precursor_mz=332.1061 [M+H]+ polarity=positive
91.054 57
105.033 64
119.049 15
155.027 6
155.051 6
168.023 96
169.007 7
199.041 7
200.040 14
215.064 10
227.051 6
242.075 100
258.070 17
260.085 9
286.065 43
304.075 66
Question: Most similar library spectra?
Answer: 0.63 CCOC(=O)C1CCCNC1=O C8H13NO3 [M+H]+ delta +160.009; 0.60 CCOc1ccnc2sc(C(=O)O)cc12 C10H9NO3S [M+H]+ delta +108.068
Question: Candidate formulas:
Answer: C14H19F2N3S2 (-0.1 ppm), C15H19ClFNO4 (+0.5 ppm), C16H17N3O3S (-0.7 ppm), C13H15F2N3O5 (+2.6 ppm); 34 CHNOPSFCl formulas within 5 ppm
Question: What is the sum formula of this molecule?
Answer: C16H17N3O3S
Question: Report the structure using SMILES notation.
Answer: O=C(OCC)c1cnc(SC)nc1NCC(=O)c1ccccc1
Question: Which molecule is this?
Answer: ethyl 2-(methylsulfanyl)-4-[(2-oxo-2-phenylethyl)amino]-5-pyrimidinecarboxylate
Question: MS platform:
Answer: Orbitrap ID-X
Question: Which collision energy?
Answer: 45% (normalized)
